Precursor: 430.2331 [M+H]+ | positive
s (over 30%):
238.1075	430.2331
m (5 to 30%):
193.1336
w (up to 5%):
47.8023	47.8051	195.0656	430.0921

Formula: C23H31N3O5
Fragments: 238.1075 C12H16NO4+, 193.1336 C11H17N2O+
Smiles: COc1ccccc1N1CCN(CCNC(=O)c2cc(OC)c(OC)c(OC)c2)CC1
Instrument: Orbitrap ID-X
Collision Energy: 20% (normalized)
